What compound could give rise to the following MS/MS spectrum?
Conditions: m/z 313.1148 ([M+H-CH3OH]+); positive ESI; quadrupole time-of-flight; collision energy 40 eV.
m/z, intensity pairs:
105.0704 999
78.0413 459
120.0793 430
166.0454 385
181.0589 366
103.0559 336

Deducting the [M+H-CH3OH]+ adduct from the precursor gives 313.1148 + 31.0189 = 344.1337 Da.
Within 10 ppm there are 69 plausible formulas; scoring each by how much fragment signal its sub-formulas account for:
C13H20N4O7 +1.6 ppm, 100%
C14H16N8O3 -2.3 ppm, 100%
C16H19F3N2O3 -3.0 ppm, 100%
C15H25N2O3PS +4.0 ppm, 88%
NOTE: C16H19F3N2O3 and C13H20N4O7 tie on coverage -> reporting C16H19F3N2O3 (-3.0 ppm, RDBE 7)
Consistent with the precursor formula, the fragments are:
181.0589 C6H8F3N2O+, loss of C9H8O
120.0793 C8H10N+, loss of C7H6F3NO2
105.0704 C8H9+, loss of C7H7F3N2O2
Substructure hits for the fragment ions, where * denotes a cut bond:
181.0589 *N1CC(C(N)=O)C(C(F)(F)F)C1
105.0704 *Cc1cccc(C*)c1
The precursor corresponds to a C16H19F3N2O3 species with structure COCc1cccc(CC(=O)N2CC(C(N)=O)C(C(F)(F)F)C2)c1.
Other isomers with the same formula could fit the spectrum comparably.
